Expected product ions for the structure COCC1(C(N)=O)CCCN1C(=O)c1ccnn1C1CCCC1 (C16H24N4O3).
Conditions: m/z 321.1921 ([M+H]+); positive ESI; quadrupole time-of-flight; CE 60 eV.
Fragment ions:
m/z (Th), rel. int., Ion
80.0489, 2, C5H6N+
82.0650, 20, C5H8N+
85.0646, 3, C5H9O+
95.0242, 100, C4H3N2O+
98.0601, 2, C5H8NO+
114.0917, 47, C6H12NO+
148.0507, 5, C7H6N3O+
176.0823, 5, C9H10N3O+
